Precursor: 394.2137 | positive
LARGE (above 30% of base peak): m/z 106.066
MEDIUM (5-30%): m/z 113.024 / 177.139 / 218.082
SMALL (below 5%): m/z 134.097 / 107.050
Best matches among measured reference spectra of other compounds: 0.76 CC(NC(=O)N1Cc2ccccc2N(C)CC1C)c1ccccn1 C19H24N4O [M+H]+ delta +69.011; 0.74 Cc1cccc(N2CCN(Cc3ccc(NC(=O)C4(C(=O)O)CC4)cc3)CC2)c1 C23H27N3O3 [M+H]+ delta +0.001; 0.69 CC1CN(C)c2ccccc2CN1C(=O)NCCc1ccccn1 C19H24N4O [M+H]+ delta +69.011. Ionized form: [M+H]+. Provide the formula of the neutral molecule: C23H27N3O3. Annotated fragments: 218.082 C12H12NO3+, 177.139 C11H17N2+, 134.097 C9H12N+, 113.024 C5H5O3+, 106.066 C7H8N+. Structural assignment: Cc1cccc(N2CCN(Cc3ccc(NC(=O)C4CC4C(=O)O)cc3)CC2)c1. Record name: rac-(1R,2R)-2-[(4-{[4-(3-methylphenyl)piperazin-1-yl]methyl}phenyl)carbamoyl]cyclopropane-1-carboxylic acid. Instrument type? Bruker timsTOF Pro 2. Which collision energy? 40 eV. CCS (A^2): 210.6.
